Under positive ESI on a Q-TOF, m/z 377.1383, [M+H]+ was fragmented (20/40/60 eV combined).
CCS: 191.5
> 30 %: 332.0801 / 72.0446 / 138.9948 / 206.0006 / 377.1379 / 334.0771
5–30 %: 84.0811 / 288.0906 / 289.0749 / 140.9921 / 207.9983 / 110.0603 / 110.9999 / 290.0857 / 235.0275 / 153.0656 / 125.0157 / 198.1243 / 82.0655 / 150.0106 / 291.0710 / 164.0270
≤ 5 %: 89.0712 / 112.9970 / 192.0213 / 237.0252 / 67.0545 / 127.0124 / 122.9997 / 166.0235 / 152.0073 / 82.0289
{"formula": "C18H21ClN4O3", "smiles": "CN(C)C(=O)NC1CCN(C(=O)c2cc(-c3cccc(Cl)c3)on2)CC1", "name": "1-{1-[5-(3-chlorophenyl)-1,2-oxazole-3-carbonyl]piperidin-4-yl}-3,3-dimethylurea"}
